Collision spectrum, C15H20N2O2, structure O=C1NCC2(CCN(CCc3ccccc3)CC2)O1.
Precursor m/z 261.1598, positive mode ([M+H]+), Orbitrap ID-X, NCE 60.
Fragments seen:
* 79.054 130
* 95.049 39
* 96.081 45
* 103.054 89
* 105.070 1000
* 169.097 23
